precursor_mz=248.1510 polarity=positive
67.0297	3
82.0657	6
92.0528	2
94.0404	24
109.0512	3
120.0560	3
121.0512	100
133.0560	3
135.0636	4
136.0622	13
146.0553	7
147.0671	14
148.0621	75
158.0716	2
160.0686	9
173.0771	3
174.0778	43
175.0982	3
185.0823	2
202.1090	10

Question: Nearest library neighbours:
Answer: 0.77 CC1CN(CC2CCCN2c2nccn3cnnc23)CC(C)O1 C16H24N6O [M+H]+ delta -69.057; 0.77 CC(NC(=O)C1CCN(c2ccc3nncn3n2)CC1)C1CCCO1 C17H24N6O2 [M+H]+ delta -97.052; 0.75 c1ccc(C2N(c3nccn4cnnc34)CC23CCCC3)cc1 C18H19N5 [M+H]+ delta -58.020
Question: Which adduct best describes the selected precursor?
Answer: [M+H]+
Question: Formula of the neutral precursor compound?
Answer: C12H17N5O
Question: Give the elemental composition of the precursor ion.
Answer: C12H18N5O+
Question: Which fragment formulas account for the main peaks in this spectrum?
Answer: 174.0778 C8H8N5+, 148.0621 C6H6N5+, 147.0671 C7H7N4+, 136.0622 C5H6N5+, 121.0512 C5H5N4+
Question: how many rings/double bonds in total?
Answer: 7
Question: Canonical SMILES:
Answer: CCOCC1CCN(c2nccn3cnnc23)C1
Question: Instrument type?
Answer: Bruker timsTOF Pro 2
Question: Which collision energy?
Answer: 40 eV
Question: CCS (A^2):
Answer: 156.2
